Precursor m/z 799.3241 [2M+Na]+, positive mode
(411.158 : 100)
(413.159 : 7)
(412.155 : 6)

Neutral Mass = 388.1666
Formula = C20H25ClN4O2
Instrument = Bruker timsTOF Pro 2
Collision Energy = 40 eV
Ccs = 282.1
